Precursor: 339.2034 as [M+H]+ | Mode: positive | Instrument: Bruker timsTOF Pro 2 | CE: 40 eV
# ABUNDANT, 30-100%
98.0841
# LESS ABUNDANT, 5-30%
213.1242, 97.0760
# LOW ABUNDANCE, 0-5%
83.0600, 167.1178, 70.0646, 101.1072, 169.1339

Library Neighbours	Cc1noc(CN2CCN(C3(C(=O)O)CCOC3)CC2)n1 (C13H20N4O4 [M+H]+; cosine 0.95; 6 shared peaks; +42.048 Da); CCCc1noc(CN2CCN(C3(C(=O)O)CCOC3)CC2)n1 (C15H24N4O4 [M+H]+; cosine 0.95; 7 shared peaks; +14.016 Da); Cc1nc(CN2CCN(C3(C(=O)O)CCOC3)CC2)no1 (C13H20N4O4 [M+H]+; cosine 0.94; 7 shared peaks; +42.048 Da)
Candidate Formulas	C16H26N4O4 (+2.1 ppm), C14H31N2O5P (-2.8 ppm), C14H31FN4S2 (-3.8 ppm), C15H29F2N2O2P (+7.8 ppm); 26 CHNOPSFCl formulas within 10 ppm
Formula	C16H26N4O4
Groups	carboxylic acid, tertiary amine, piperazine
Smiles	N1(C2(C(=O)O)CCOC2)CCN(Cc2noc(C(C)(C)C)n2)CC1
